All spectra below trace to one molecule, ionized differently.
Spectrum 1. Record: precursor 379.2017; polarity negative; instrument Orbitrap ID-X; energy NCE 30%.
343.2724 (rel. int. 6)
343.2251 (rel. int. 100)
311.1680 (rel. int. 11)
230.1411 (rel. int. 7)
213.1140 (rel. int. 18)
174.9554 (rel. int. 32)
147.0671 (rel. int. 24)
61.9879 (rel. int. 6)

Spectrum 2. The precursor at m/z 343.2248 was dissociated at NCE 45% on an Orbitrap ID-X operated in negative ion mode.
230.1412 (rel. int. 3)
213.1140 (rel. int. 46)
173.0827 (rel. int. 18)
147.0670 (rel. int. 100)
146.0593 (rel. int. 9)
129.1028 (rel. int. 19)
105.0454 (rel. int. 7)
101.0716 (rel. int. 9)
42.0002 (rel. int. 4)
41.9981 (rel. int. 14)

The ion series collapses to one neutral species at 344.2323 from 379.2017 as [M+Cl]-; 344.2321 from 343.2248 as [M-H]-.
formula: C18H28N6O
fragments: from the [M-H]- precursor, 213.1140 C12H13N4-; 173.0827 C9H9N4-; 147.0670 C7H7N4-; 129.1028 C6H13N2O-; 41.9981 CNO-
smiles: CCN(CC)CC(=O)NCC1CC(Nc2ncnc3cc(C)[nH]c23)C1
